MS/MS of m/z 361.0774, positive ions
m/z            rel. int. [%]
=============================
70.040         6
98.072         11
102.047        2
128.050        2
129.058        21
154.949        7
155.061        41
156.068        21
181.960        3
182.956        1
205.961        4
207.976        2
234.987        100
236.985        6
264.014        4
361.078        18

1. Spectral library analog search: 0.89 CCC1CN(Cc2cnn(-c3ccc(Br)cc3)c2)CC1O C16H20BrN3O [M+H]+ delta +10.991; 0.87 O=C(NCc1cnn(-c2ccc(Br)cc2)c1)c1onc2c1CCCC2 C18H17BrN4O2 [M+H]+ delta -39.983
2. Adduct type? [M+H]+
3. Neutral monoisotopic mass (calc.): 360.0698
4. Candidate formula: C15H17BrN6
5. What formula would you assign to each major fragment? 234.987 C10H8BrN2+, 156.068 C10H8N2+, 155.061 C10H7N2+, 154.949 C6H4Br+, 98.072 C4H8N3+
6. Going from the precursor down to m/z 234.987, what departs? C5H10N4
7. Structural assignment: CCn1nncc1CNCc1cnn(-c2ccc(Br)cc2)c1
8. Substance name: {[1-(4-bromophenyl)-1H-pyrazol-4-yl]methyl}[(1-ethyl-1H-1,2,3-triazol-5-yl)methyl]amine
9. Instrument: Bruker timsTOF Pro 2
10. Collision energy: 20/40/60 eV combined
11. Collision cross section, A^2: 185.4
